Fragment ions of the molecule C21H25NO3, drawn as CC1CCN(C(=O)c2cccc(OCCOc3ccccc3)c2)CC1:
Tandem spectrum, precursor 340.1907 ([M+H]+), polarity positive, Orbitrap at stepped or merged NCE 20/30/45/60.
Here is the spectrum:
> 30 %: [241.0858 [C15H13O3+] / 340.1898 [C21H26NO3+]]
5–30 %: [55.0540 [C4H7+] / 83.0852 [C6H11+] / 121.0281 [C7H5O2+] / 126.0911 [C7H12NO+] / 147.0438 [C9H7O2+] / 219.1254 [C13H17NO2+]]
≤ 5 %: [91.0539 [C7H7+]]
